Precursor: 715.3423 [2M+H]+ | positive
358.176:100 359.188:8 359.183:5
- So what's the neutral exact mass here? 357.1689
- What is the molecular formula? C19H23N3O4
- Index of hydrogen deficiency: 10
- Instrument: Bruker timsTOF Pro 2
- Which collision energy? 20 eV
- Collision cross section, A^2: 278.4
